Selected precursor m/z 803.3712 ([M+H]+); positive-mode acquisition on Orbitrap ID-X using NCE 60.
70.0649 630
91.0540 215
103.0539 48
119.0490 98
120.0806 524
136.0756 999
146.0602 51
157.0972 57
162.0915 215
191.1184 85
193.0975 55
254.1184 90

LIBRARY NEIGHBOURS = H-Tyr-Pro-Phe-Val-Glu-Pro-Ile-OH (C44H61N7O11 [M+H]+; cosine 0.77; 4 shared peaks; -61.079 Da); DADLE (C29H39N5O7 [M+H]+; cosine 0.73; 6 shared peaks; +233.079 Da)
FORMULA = C40H50N8O10
PRECURSOR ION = C40H51N8O10+
SMILES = CC(NC(=O)C(N)Cc1ccc(O)cc1)C(=O)NC(Cc1ccccc1)C(=O)NCC(=O)NC(Cc1ccc(O)cc1)C(=O)N1CCCC1C(=O)NC(CO)C(N)=O
NAME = Dermorphin
REPORTED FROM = Agalychnis callidryas
